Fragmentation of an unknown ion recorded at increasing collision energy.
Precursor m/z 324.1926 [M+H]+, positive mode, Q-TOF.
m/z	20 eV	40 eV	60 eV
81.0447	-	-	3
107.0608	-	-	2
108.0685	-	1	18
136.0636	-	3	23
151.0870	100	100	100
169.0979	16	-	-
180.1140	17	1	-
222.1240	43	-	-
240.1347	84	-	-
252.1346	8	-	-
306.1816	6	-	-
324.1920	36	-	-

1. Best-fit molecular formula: C16H25N3O4
2. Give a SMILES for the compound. CC(C)c1cc(C(=O)N(CCC(=O)O)C2CCOCC2)nn1C
